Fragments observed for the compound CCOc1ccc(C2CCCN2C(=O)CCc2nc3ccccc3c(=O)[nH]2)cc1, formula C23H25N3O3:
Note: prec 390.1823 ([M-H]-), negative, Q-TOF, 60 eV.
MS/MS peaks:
MAJOR (over 30%): [160.0762 [C10H10NO-], 171.0570 [C10H7N2O-]]
MODERATE (5 to 30%): [116.0353, 199.0520 [C11H7N2O2-]]
MINOR (up to 5%): [132.0448]
